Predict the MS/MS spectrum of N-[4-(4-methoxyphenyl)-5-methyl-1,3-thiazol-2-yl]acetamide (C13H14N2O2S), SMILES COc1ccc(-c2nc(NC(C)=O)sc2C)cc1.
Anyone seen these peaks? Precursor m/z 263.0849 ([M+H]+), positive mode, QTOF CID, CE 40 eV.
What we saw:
mz	135.081	146.073	164.029	177.039	178.056	179.054	206.051	221.075
Relative intensity	0.159	0.156	0.801	0.154	0.394	0.257	0.699	1.000
annotation	-	-	-	-	C9H10N2S+	-	C10H10N2OS+	C11H13N2OS+
